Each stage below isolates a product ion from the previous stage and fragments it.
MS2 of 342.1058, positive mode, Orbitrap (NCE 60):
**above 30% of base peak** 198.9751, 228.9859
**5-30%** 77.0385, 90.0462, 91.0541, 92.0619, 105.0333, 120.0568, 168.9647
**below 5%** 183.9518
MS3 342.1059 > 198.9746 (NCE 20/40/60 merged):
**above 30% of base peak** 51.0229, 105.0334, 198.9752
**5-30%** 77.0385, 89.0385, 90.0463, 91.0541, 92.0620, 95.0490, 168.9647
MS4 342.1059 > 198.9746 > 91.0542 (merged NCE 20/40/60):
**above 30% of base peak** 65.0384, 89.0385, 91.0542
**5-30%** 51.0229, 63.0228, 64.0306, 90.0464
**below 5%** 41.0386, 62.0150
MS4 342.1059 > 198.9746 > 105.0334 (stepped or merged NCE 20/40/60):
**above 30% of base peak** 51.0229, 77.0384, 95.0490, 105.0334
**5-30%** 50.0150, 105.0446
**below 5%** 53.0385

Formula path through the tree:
C16H25BrNO2+ -(C8H17NO)-> C8H8BrO+ -(CHBrO)-> C7H7+
C16H25BrNO2+ -(C8H17NO)-> C8H8BrO+ -(CH3Br)-> C7H5O+
What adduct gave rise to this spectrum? [M+H]+
Anyone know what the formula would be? C16H24BrNO2
Elucidated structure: c1(CNC2CCCCCC2)cc(Br)c(OC)cc1OC
